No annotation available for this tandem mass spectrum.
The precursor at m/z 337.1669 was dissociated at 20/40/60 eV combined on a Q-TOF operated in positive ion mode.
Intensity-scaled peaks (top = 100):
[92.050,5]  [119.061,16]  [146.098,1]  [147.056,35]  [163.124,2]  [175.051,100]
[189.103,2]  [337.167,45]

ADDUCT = [M+H]+
FORMULA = C19H20N4O2
SMILES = Cc1cccc(C2CCCN2C(=O)c2ccc3c(c2)[nH]c(=O)n3C)n1
